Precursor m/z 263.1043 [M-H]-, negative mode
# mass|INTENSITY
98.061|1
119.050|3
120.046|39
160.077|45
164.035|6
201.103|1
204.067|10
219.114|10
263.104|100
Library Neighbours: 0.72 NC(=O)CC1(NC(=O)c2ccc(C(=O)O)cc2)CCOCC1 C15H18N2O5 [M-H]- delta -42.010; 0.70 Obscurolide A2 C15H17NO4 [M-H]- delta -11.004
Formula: C13H16N2O4
Precursor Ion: C13H15N2O4-
Smiles: CC(C)(CC(N)=O)NC(=O)c1ccc(C(=O)O)cc1
Instrument: Bruker timsTOF Pro 2
Collision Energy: 20 eV
Ccs: 171.7
